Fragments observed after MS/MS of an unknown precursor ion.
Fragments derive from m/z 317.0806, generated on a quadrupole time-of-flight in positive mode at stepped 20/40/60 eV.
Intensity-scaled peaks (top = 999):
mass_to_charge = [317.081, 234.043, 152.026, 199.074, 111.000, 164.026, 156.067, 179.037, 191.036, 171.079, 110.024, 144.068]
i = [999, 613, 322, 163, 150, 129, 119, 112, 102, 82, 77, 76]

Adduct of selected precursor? [M+H]+. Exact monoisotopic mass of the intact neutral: 316.0727. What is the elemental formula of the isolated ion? C15H14ClN4O2+. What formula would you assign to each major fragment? 234.043 C11H9ClN3O+, 156.067 C10H8N2+, 111.000 C6H4Cl+. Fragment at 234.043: C11H9ClN3O+. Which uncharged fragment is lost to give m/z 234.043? C4H5NO. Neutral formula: C15H13ClN4O2. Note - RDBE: 11. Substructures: amide, benzene ring, pyrazole, aryl chloride. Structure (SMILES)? n1cc(NC(=O)c2cc(C)on2)c(C)n1-c1cccc(Cl)c1.
